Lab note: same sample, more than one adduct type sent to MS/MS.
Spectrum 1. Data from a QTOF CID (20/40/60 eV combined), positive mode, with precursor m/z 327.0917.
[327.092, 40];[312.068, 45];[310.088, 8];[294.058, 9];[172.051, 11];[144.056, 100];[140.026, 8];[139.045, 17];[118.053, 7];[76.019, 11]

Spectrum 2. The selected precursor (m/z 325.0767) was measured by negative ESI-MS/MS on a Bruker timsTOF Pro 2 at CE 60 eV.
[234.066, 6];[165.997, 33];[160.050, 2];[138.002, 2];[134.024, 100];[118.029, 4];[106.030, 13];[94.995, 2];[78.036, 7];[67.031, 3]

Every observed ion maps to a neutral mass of 326.0844 from 327.0917 as [M+H]+; 326.0840 from 325.0767 as [M-H]-.
- Candidate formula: C16H14N4O2S
- Main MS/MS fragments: from the [M+H]+ precursor, 312.068 C15H12N4O2S+, 172.051 C9H6N3O+, 144.056 C8H6N3+, 139.045 C7H9NS+, 76.019 C5H2N+
- SMILES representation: CS(=O)c1ccc(NC(=O)c2cc(-n3cccn3)ccn2)cc1
